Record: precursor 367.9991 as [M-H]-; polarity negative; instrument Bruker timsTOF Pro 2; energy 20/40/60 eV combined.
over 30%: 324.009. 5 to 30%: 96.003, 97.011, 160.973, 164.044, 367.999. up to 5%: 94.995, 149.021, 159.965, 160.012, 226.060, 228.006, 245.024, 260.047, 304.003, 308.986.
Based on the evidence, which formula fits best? C11H10F3N3O4S2
Detected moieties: carboxylic acid, sulfonamide, thiophene, pyrazole, trifluoromethyl
Compound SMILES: n1c(C(F)(F)F)c(NS(=O)(=O)c2cc(C(=O)O)sc2C)cn1C
